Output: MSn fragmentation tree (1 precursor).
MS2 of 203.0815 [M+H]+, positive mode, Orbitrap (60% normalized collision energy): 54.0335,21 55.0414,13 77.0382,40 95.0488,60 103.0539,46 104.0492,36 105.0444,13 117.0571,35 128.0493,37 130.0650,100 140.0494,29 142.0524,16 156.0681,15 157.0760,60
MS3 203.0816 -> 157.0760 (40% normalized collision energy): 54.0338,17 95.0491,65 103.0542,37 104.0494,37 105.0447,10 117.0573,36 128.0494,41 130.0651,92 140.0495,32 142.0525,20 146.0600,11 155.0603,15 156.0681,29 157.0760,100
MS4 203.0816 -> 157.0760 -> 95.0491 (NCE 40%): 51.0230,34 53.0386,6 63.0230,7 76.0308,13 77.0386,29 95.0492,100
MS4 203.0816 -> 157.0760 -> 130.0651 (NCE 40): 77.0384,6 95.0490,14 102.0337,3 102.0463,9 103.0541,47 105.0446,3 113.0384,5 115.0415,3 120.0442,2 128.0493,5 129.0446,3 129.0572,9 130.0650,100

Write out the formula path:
C11H11N2O2+ -(CH2O2)-> C10H9N2+ -(CHN)-> C9H8N+
{"formula": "C11H10N2O2", "smiles": "O=C(O)Cc1cnn(-c2ccccc2)c1", "name": "(1-phenyl-1H-pyrazol-4-yl)acetic acid"}
